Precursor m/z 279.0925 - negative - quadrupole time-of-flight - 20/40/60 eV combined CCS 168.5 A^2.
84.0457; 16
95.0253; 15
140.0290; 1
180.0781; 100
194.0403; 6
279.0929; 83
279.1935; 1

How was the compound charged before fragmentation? [M-H]-
Monoisotopic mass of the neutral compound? 280.0994
Based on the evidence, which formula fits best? C12H16N4O2S
RDBE: 7
Please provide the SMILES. O=C(CCN1CCCC1=O)Nc1nc(C2CC2)ns1
